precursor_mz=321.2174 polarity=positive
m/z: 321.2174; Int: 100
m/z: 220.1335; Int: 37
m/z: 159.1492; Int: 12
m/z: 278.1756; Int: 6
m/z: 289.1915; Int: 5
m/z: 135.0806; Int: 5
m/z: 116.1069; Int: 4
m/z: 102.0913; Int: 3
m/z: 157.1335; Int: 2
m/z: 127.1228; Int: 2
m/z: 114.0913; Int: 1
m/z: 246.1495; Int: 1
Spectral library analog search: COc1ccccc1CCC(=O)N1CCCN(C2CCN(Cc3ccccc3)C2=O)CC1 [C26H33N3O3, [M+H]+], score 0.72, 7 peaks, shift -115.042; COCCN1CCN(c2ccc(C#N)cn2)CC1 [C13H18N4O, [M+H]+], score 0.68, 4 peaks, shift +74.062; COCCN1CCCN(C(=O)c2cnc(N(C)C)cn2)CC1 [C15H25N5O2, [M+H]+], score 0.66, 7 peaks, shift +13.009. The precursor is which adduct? [M+H]+. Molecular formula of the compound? C18H28N2O3. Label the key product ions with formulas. 289.1915 C17H25N2O2+, 278.1756 C16H24NO3+, 220.1335 C13H18NO2+, 159.1492 C8H19N2O+, 135.0806 C9H11O+. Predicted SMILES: COCCN1CCCN(C(=O)C(C)c2cccc(OC)c2)CC1. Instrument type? Orbitrap ID-X. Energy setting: 20% (normalized).
